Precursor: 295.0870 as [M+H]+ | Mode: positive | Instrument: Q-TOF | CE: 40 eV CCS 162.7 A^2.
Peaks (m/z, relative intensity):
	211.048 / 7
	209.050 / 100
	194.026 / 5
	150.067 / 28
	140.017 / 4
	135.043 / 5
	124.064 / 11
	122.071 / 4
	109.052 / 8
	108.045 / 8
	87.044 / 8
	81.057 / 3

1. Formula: C12H14N4O3S
2. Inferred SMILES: COC(=O)CCSc1nncn1-c1ccc(OC)nc1
